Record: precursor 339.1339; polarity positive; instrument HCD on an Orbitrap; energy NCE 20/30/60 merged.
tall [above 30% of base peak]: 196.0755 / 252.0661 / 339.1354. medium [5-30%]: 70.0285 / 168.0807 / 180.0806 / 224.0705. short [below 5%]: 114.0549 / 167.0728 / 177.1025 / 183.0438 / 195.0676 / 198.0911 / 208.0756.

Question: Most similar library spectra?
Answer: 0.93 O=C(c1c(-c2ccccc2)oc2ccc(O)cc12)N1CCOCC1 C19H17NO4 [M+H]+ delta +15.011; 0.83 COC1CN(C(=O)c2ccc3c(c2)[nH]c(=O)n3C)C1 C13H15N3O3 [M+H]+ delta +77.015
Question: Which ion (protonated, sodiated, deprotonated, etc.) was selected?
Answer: [M+H]+
Question: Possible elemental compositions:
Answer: C19H18N2O4 (-0.1 ppm), C9H16F2N8O4 (+1.1 ppm), C13H23ClF4O3 (-1.7 ppm); 37 CHNOPSFCl formulas within 5 ppm
Question: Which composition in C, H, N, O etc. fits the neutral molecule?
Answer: C19H18N2O4
Question: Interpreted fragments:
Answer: 252.0661 C15H10NO3+; 224.0705 C14H10NO2+; 208.0756 C14H10NO+; 196.0755 C13H10NO+; 180.0806 C13H10N+; 177.1025 C10H13N2O+; 168.0807 C12H10N+; 70.0285 C3H4NO+
Question: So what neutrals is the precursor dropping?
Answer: C4H9NO (morpholine) to 252.0661
Question: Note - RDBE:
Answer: 12
Question: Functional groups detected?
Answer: amide; lactam; benzene ring; morpholine
Question: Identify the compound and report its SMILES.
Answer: CN1C(=O)c2ccccc2Oc2ccc(C(=O)N3CCOCC3)cc21
